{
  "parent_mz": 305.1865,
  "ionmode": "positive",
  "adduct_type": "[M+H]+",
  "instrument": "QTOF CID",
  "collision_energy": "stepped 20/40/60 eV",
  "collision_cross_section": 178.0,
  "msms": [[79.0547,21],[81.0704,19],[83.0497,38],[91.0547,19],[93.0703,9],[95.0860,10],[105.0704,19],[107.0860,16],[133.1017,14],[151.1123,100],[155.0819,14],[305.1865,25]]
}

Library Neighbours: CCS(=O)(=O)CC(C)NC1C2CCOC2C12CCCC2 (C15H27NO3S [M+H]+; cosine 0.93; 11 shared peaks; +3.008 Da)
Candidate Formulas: C17H24N2O3 (+1.7 ppm), C15H26F2N2S (+2.5 ppm), C12H24F4N2O2 (+6.0 ppm), C17H27ClF2 (+7.5 ppm), C15H23F3N2O (+9.8 ppm); 15 CHNOPSFCl formulas within 10 ppm
Formula: C17H24N2O3
Precursor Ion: C17H25N2O3+
Fragments: 155.0819 C7H11N2O2+; 151.1123 C10H15O+; 107.0860 C8H11+; 105.0704 C8H9+; 91.0547 C7H7+; 83.0497 C5H7O+; 81.0704 C6H9+; 79.0547 C6H7+
Groups: secondary amine
Smiles: C1CCC2(C1)C(NCc1noc3c1COCC3)C1CCOC12
